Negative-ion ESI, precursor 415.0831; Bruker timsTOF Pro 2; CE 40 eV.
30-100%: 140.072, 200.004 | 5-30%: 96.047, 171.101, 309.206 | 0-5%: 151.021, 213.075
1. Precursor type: [M+HCOO]-
2. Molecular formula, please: C17H20Cl2N2O3
3. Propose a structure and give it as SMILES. CC(=O)N1CCCC(O)(C(=O)N2CCc3cc(Cl)cc(Cl)c3C2)C1
4. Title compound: 1-[3-(6,8-dichloro-1,2,3,4-tetrahydroisoquinoline-2-carbonyl)-3-hydroxypiperidin-1-yl]ethan-1-one
